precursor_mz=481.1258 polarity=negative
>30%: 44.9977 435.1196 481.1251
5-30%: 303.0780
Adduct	[M+HCOO]-
Candidate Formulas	C19H24F4N2OS2 (+2.2 ppm), C22H25ClO7 (-2.9 ppm), C14H27Cl2FN4O6 (-3.6 ppm); 135 CHNOPSFCl formulas within 5 ppm
Formula	C22H25ClO7
Fragments	435.1196 C22H24ClO7-, 303.0780 C17H16ClO3-
Smiles	CCOc1ccc(Cc2cc(C34OCC(CO)(O3)C(O)C(O)C4O)ccc2Cl)cc1
Name	Ertugliflozin
Instrument	Orbitrap ID-X
Collision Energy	15% (normalized)
